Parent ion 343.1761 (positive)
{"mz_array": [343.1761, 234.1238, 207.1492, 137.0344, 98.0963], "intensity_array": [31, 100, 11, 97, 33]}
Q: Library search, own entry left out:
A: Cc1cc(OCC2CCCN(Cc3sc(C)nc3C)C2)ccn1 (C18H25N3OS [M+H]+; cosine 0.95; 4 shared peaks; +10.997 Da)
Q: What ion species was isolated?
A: [M+H]+
Q: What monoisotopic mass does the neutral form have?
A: 342.1692
Q: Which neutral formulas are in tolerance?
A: C10H26N6O5S (+0.8 ppm), C18H22N4O3 (-1.1 ppm), C14H26F3N2O2P (+1.2 ppm), C9H24FN8O3P (-1.4 ppm), C15H28F2O4S (+3.5 ppm); 25 CHNOPSFCl formulas within 5 ppm
Q: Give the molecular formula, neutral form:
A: C18H22N4O3
Q: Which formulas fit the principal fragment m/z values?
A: 234.1238 C12H16N3O2+; 137.0344 C6H5N2O2+; 98.0963 C6H12N+
Q: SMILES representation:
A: Cc1cccc(OCC2CCCN(C(=O)Cn3ncccc3=O)C2)n1
Q: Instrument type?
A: Orbitrap ID-X
Q: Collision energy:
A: 20% (normalized)
